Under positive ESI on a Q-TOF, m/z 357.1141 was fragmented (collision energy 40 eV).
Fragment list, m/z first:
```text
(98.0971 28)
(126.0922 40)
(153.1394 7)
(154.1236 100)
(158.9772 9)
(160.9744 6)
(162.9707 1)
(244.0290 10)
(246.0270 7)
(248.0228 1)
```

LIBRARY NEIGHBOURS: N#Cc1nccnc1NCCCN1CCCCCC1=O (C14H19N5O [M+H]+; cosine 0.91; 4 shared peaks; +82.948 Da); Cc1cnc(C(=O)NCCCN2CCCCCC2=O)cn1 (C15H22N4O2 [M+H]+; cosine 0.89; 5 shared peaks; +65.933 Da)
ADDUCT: [M+H]+
FORMULA: C17H22Cl2N2O2
FRAGMENTS: 154.1236 C9H16NO+; 126.0922 C7H12NO+; 98.0971 C6H12N+
SMILES: O=C(Cc1ccc(Cl)c(Cl)c1)NCCCN1CCCCCC1=O
